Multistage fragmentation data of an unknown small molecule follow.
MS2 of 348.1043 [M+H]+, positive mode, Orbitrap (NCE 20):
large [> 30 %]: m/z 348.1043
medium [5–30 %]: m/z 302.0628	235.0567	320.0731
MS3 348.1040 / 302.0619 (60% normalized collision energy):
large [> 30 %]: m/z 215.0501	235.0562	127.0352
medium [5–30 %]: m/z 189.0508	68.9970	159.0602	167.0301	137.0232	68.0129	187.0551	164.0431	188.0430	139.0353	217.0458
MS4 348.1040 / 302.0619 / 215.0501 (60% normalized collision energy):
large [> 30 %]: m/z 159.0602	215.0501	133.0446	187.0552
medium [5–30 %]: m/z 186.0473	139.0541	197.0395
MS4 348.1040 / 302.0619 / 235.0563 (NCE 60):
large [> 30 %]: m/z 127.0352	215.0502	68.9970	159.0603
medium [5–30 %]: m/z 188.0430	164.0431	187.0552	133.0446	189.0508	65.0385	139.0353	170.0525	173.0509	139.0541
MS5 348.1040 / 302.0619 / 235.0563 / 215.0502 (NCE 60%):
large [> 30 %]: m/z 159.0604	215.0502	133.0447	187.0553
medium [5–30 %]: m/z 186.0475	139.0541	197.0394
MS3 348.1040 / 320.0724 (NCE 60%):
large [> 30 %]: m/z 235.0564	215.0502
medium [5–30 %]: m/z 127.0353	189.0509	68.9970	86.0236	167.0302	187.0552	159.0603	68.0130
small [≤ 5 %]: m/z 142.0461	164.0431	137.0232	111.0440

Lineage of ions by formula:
C18H16F2NO4+, minus C2H6O gives C16H10F2NO3+, minus C3H2FNO gives C13H8FO2+
C18H16F2NO4+, minus C2H6O gives C16H10F2NO3+, minus C3HNO gives C13H9F2O2+, minus FH gives C13H8FO2+
C18H16F2NO4+, minus C2H4 gives C16H12F2NO4+
{"formula": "C18H15F2NO4", "smiles": "CCOC(=O)C1=C(N)Oc2cc(O)ccc2C1c1ccc(F)cc1F"}
